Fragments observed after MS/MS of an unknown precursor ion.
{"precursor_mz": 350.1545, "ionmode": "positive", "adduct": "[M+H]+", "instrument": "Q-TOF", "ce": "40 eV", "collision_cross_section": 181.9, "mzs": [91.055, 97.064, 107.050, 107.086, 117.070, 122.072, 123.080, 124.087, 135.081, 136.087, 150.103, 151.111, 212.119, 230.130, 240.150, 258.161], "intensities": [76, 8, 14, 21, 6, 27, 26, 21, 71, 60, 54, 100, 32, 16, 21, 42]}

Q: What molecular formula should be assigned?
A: C17H23N3O3S
Q: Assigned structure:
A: CCOc1ccccc1CS(=O)(=O)Cc1nnc(C2CCC2)n1C
